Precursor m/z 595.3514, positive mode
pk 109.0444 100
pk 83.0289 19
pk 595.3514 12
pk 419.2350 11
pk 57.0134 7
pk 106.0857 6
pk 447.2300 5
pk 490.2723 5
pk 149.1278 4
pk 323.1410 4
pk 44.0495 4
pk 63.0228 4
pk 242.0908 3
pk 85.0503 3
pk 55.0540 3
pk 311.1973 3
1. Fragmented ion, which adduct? [M+H]+
2. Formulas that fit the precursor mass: C31H43FN8O3 (-0.2 ppm), C24H49ClFN10O2P (-1.5 ppm), C28H44F2N8O4 (-2.1 ppm), C26H49F2N6O5P (-4.9 ppm); 149 CHNOPSFCl formulas within 5 ppm
3. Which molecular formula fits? C31H43FN8O3
4. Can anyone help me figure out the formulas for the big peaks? 419.2350 C24H28FN6+; 109.0444 C7H6F+; 106.0857 C4H12NO2+
5. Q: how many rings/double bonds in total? 14
6. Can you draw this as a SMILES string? N(c1ccc(CC(=O)NCCOCCOCCN)cc1)c1nc(NCc2ccc(F)cc2)nc(NCC2CCCCC2)n1
7. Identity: AP-III-a4
8. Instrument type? Orbitrap ID-X, MSn scans merged into one pseudo-MS2
9. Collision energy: stepped or merged NCE 20/40/45/60
